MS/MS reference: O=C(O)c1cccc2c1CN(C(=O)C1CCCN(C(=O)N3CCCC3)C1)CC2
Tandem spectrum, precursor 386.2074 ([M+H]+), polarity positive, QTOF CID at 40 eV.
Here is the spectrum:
peak_mz,Height,annotation
84.082,0.05,C5H10N+
98.061,0.24,C5H8NO+
112.076,0.03,C6H10NO+
117.071,0.03,C9H9+
142.066,0.04,C10H8N+
160.077,0.21,C10H10NO+
161.060,0.04,C10H9O2+
176.071,0.08,C10H10NO2+
181.134,0.09,C10H17N2O+
190.087,0.11,C11H12NO2+
204.066,1.00,C11H10NO3+
209.129,0.37,C11H17N2O2+
269.129,0.04,C16H17N2O2+
287.140,0.08,C16H19N2O3+
297.124,0.08,C17H17N2O3+
315.135,0.21,C17H19N2O4+
